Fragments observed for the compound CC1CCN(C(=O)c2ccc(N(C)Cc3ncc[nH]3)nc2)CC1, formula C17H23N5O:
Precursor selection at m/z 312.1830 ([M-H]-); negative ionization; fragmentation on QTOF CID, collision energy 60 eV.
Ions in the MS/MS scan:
dominant at m/z 106.053 [C6H6N2-] 107.061 [C6H7N2-] 216.114 [C12H14N3O-] 232.145 [C13H18N3O-].
intermediate at m/z 91.030 [C5H3N2-] 105.046 [C6H5N2-] 119.025 [C6H3N2O-] 132.056 [C7H6N3-] 134.048 175.087 [C10H11N2O-].
minor at m/z 90.022 [C5H2N2-] 133.040 [C7H5N2O-] 162.065 [C8H8N3O-].
Collision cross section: 188.0
